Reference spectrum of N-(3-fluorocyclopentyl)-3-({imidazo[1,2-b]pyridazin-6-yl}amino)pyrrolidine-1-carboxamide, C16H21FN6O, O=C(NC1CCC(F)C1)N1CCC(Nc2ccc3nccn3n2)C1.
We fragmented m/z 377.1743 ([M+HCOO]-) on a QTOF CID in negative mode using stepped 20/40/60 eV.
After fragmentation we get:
Intense (>30%): 202.1103 [C10H12N5-] | Moderate (5-30%): 118.0406 [C6H4N3-]; 133.0516 [C6H5N4-]; 331.1686 [C16H20FN6O-] | Faint (<5%): 200.0943 [C10H10N5-]
Collision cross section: 191.5
